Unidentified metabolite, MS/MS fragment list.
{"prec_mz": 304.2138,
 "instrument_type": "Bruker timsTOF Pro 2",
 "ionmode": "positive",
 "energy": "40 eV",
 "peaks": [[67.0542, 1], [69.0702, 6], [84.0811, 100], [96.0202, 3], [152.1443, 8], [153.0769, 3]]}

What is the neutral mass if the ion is [M+H]+? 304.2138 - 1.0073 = 303.2065 Da.
Only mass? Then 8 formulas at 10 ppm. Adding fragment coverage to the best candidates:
C16H25N5O +2.0 ppm, 100%
C14H30N3O2P -3.4 ppm, 100%
C16H33NS2 +3.6 ppm, 98%
Tied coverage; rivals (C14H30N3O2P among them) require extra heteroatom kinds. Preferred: C16H25N5O, +2.0 ppm, RDBE 7.
The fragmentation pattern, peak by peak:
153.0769 C6H9N4O+, loss of C10H17N
84.0811 C5H10N+, loss of C11H16N4O; tetrahydropyridinium (piperidine type)
69.0702 C5H9+, loss of C11H17N5O
Q: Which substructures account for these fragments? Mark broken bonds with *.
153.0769 *N(C(=O)c1ncn(*)n1)C1CC1
84.0811 *C1CCCNC1
69.0702 *C(C)C1CC1
These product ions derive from CC(C1CC1)N(C(=O)c1ncn(C2CCCNC2)n1)C1CC1, molecular formula C16H25N5O.
